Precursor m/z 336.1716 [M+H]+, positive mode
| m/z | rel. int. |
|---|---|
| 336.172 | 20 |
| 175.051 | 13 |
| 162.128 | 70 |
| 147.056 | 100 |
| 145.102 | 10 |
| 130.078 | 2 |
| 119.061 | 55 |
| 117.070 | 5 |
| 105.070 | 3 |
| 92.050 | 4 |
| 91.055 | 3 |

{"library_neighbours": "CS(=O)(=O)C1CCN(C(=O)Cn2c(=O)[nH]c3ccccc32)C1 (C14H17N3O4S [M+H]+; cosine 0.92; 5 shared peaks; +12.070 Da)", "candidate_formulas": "C14H27Cl2N5 (-0.1 ppm), C20H21N3O2 (+2.8 ppm), C10H19F2N9O2 (+4.0 ppm); 36 CHNOPSFCl formulas within 10 ppm", "formula": "C20H21N3O2", "fragments": "162.128 C11H16N+; 147.056 C8H7N2O+; 119.061 C7H7N2+", "smiles": "c1cccc2c1CC(CC)N(C(=O)Cn1c(=O)[nH]c3ccccc31)C2", "instrument": "Bruker timsTOF Pro 2", "collision_energy": "stepped 20/40/60 eV", "ccs": "179.3"}
